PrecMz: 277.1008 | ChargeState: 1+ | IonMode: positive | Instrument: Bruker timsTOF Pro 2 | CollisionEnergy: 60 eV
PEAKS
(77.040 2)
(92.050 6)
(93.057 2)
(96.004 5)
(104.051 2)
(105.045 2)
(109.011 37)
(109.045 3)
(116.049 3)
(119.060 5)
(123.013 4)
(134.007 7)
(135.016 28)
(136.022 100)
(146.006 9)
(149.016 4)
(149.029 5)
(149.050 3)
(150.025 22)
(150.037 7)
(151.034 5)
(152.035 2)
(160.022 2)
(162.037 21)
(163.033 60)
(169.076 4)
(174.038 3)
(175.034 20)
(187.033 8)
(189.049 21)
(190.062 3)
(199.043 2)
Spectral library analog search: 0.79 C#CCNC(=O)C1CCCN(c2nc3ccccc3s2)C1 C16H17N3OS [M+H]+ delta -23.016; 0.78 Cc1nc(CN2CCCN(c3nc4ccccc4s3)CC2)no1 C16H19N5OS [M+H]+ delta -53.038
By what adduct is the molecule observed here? [M+H]+
Elemental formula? C14H16N2O2S
Which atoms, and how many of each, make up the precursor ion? C14H17N2O2S+
Which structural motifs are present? amide, thioether, benzene ring
Structure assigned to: 3-benzoyl-N-cyclopropyl-1,3-thiazolidine-4-carboxamide
Any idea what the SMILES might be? O=C(NC1CC1)C1CSCN1C(=O)c1ccccc1
